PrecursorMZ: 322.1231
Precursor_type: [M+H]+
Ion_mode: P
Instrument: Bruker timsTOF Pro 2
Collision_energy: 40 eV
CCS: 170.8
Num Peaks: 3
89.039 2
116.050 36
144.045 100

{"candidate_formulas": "C15H19N3O3S (+3.5 ppm), C13H16FN7S (-4.3 ppm), C10H19F4N3O2S (+7.5 ppm), C11H23Cl2F2N3O (-8.7 ppm); 53 CHNOPSFCl formulas within 10 ppm", "formula": "C15H19N3O3S", "fragments": "144.045 C9H6NO+; 116.050 C8H6N+", "smiles": "CC1CN(C(=O)c2ccc3[nH]ccc3c2)CCN1S(C)(=O)=O"}
